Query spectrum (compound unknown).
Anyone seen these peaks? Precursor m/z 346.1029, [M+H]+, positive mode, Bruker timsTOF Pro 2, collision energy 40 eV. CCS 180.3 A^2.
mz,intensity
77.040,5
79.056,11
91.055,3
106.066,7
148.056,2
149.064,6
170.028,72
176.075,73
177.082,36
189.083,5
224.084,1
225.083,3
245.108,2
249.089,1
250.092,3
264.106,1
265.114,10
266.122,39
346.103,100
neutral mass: 345.0947
formula: C17H16FN3O2S
smiles: c1cc(CNc2cc(C)nc3c(F)cccc23)cc(S(N)(=O)=O)c1
